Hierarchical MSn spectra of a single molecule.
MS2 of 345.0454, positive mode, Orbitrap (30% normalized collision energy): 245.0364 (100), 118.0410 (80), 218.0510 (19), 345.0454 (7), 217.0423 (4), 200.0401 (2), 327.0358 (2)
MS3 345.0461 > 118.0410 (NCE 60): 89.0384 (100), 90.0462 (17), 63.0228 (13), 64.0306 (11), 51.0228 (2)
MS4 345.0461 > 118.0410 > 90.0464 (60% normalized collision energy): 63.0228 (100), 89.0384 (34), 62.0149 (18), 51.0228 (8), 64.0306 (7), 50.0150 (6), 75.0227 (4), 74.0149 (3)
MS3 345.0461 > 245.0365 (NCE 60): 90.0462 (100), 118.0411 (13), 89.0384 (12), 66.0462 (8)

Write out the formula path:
C17H14ClN2O2S+ -(C3H4N2S)-> C14H10ClO2+
Adduct: [M+H]+
Formula: C17H13ClN2O2S
Smiles: c1cc(OCc2ccc(C(=O)Nc3nccs3)cc2)ccc1Cl
Name: 4-[(4-chlorophenoxy)methyl]-N-(1,3-thiazol-2-yl)benzamide
